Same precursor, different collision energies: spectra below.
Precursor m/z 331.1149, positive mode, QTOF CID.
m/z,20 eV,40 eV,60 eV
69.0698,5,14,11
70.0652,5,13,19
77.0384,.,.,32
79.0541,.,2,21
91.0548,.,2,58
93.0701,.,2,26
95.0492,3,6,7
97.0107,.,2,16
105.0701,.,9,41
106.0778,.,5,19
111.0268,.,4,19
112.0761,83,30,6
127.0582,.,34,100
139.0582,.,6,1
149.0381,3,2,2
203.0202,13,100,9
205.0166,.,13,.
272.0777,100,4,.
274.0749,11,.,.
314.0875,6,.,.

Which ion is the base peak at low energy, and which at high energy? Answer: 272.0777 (C12H18NO2S2+) and 127.0582 (C7H11S+), respectively.
{"adduct": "[M+H]+", "fragments": "272.0777 C12H18NO2S2+, 203.0202 C8H11O2S2+, 127.0582 C7H11S+, 112.0761 C6H10NO+, 79.0541 C6H7+, 77.0384 C6H5+, 70.0652 C4H8N+, 69.0698 C5H9+", "formula": "C14H22N2O3S2", "smiles": "CC(C)(C)c1ccc(S(=O)(=O)NC2(CC(N)=O)CCC2)s1"}
